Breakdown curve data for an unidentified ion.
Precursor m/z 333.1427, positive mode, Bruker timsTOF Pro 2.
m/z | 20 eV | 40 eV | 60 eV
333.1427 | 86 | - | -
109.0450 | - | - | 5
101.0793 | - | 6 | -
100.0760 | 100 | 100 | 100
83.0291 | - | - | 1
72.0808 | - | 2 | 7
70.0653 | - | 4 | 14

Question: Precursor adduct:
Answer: [M+H]+
Question: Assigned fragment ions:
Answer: 100.0760 C5H10NO+, 70.0653 C4H8N+
Question: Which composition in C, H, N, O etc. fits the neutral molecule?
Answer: C15H19F3N2O3
Question: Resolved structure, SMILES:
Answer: CN(Cc1ccccc1OC(F)(F)F)C(=O)CN1CCOCC1
